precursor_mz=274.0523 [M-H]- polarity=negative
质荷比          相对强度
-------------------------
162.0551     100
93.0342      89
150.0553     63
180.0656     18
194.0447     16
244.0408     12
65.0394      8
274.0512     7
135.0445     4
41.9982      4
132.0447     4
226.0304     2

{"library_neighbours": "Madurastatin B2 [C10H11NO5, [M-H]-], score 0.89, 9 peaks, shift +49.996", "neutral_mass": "275.0605", "formula": "C11H11F2NO5", "fragments": "162.0551 C9H8NO2-, 150.0553 C8H8NO2-, 93.0342 C6H5O-", "diagnostic_ions": "41.9982 = cyanate", "smiles": "O=C(NC(CO)C(=O)O)c1ccccc1OC(F)F", "instrument": "Orbitrap ID-X, MSn scans merged into one pseudo-MS2", "collision_energy": "stepped or merged NCE 20/30/40/60"}
